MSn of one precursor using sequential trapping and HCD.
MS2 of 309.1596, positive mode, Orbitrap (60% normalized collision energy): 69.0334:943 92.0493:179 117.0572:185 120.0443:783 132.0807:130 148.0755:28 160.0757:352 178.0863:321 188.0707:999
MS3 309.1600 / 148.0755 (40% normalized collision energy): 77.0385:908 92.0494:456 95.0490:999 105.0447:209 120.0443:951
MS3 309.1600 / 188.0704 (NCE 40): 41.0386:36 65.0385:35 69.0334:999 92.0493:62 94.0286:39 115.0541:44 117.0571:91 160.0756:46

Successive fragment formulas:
C19H21N2O2+, minus C10H11NO gives C9H10NO+
C19H21N2O2+, minus C8H11N gives C11H10NO2+
Adduct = [M+H]+
Formula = C19H20N2O2
Smiles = CCN(C(=O)c1cccc(NC(=O)C2CC2)c1)c1ccccc1
